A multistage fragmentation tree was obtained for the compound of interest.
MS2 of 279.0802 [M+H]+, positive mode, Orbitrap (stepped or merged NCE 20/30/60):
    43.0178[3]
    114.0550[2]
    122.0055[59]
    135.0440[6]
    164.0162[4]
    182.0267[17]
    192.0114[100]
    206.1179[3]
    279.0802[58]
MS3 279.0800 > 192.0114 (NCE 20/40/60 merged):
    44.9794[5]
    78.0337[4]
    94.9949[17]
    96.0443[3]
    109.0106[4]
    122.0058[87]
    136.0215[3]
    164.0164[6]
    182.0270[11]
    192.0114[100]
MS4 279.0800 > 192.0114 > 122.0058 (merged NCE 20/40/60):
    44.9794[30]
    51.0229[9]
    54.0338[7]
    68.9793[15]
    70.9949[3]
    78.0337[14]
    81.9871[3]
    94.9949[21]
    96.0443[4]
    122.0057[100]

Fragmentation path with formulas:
C13H15N2O3S+ -(C4H9NO)-> C9H6NO2S+ -(C3H2O2)-> C6H4NS+
1. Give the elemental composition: C13H14N2O3S
2. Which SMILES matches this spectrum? C1(C)(O)CN(C(=O)c2ccc3c(c2)NC(=O)CS3)C1
